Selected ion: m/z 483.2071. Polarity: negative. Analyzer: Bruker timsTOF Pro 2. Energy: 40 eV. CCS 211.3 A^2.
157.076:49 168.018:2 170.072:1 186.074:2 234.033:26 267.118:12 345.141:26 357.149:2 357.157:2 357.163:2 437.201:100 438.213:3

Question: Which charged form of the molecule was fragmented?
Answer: [M+HCOO]-
Question: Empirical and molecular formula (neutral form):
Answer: C24H30N4O2S
Question: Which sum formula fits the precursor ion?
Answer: C25H31N4O4S-
Question: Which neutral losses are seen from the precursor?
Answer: CH2O2 (formic acid from the adduct) to 437.201
Question: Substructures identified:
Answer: aniline nitrogen; sulfonamide; benzene ring; imidazole
Question: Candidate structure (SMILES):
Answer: CN(C1CCCCC1)S(=O)(=O)c1cccc(NCc2nccn2Cc2ccccc2)c1
